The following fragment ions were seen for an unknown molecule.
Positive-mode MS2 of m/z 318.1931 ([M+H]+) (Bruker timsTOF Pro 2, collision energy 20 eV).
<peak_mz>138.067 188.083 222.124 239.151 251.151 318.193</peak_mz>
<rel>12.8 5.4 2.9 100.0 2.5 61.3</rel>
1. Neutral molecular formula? C16H23N5O2
2. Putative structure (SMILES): COC1CCN(Cc2cn(C)nc2C(=O)NCc2ccc[nH]2)C1
